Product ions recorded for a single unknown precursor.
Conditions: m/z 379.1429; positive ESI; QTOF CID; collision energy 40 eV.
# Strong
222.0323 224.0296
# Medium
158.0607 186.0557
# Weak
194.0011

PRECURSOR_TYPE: [M+H]+
Formula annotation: C19H23ClN2O4
Identify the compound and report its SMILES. c1c(C(=O)N2CCCC(C(=O)OCC)C2)ccc(Cl)c1N1CCCC1=O
What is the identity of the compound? ethyl 1-[4-chloro-3-(2-oxopyrrolidin-1-yl)benzoyl]piperidine-3-carboxylate
